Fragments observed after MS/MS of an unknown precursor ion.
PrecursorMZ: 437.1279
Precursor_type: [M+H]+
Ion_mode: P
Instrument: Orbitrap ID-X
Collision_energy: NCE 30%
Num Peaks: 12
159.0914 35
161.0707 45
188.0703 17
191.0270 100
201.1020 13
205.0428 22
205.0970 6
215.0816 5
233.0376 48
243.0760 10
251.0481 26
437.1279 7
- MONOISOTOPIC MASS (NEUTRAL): 436.1205
- Ion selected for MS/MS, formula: C22H21N4O4S+
- Annotate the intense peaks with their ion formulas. 233.0376 C11H9N2O2S+; 191.0270 C9H7N2OS+; 159.0914 C10H11N2+
- What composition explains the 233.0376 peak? C11H9N2O2S+
- Seeing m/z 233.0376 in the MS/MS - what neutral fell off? C11H12N2O2
- Any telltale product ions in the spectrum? 159.0914 = tryptophan immonium
- Provide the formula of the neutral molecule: C22H20N4O4S
- Unsaturation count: 15
- Class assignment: Carboxylic acids and derivatives
- Which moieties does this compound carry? carboxylic acid; amide; thioether; benzene ring; indole; pyrimidine
- So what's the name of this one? rac-(2S)-3-(1H-indol-3-yl)-2-[3-[(4-oxo-3H-quinazolin-2-yl)sulfanyl]propanoylamino]propanoic acid
- Which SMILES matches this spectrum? O=C(CCSc1nc(=O)c2ccccc2[nH]1)NC(Cc1c[nH]c2ccccc12)C(=O)O
